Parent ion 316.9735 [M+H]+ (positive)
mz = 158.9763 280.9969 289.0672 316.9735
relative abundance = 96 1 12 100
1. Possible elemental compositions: C12H10Cl2N2S2 (-0.1 ppm), C7H13Cl2F2O3PS (-1.9 ppm), C6H11ClF2O6S2 (+2.7 ppm), C9H8Cl2F2N2O2S (+3.4 ppm); 37 CHNOPSFCl formulas within 5 ppm
2. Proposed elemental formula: C12H10Cl2N2S2
3. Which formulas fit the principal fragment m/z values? 158.9763 C7H5Cl2+
4. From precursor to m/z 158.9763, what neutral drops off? C5H6N2S2
5. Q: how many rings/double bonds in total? 8
6. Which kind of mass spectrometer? Orbitrap ID-X
7. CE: 20% (normalized)
